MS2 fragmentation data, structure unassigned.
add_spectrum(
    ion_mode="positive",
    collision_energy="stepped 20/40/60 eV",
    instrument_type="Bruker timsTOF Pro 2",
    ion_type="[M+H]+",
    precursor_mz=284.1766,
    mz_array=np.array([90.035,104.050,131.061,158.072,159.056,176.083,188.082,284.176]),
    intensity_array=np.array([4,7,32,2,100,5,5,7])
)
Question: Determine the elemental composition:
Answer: C17H21N3O
Question: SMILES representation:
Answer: c12cccc(C(=O)NCC3(C4CC4)CCC3)c1nc(C)[nH]2
